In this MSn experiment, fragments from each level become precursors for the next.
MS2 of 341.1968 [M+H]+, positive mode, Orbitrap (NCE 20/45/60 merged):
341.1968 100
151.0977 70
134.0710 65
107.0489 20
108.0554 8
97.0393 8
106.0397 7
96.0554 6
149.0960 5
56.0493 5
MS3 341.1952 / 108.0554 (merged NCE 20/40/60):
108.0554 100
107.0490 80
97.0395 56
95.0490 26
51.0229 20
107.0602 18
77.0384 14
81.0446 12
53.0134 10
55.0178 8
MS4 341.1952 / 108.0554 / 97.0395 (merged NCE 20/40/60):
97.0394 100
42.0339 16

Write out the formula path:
C19H25N4O2+, minus C14H19NO2 gives C5H6N3+
FORMULA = C19H24N4O2
SMILES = CCCOc1ccc(CCC(=O)N2CC(Nc3ncccn3)C2)cc1
